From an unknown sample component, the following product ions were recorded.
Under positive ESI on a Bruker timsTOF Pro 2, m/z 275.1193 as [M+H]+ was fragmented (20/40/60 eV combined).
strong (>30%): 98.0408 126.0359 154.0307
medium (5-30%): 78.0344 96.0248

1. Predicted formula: C15H15FN2O2
2. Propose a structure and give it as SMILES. CCc1ccc(NC(=O)Cn2cc(F)ccc2=O)cc1
